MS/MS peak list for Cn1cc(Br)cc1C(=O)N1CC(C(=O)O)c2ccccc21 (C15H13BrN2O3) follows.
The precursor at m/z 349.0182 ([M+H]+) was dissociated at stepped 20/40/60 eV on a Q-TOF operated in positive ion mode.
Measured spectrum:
* 78.0337;7 "C5H4N+"
* 79.0416;11 "C5H5N+"
* 91.0546;4 "C7H7+"
* 116.0501;4 "C8H6N+"
* 118.0657;21 "C8H8N+"
* 130.9497;7
* 134.0607;4 "C8H8NO+"
* 157.9603;13 "C5H5BrN+"
* 162.0552;5 "C9H8NO2+"
* 185.9556;100 "C6H5BrNO+"
* 190.0505;4 "C10H8NO3+"
* 349.0186;2 "C15H14BrN2O3+"
Ion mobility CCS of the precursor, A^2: 167.6
